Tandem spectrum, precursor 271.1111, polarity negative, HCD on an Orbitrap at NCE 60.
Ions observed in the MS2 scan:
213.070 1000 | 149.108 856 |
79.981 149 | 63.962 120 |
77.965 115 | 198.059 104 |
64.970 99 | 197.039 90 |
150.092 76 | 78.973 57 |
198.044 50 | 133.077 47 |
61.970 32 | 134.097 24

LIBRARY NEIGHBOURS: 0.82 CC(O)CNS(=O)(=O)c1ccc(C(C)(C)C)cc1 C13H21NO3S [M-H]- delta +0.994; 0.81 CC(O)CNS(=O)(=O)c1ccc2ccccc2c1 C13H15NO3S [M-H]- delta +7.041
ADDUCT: [M-H]-
FORMULA: C12H20N2O3S
GROUPS: alcohol, sulfonamide, pyridine
SMILES: CC(O)CNS(=O)(=O)c1ccc(C(C)(C)C)nc1
